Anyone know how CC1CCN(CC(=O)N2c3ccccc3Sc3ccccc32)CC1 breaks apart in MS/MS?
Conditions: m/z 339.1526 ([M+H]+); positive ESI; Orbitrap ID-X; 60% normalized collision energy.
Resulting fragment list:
- >30%: 112.1116
- 5-30%: 44.0493; 69.0695; 70.0648
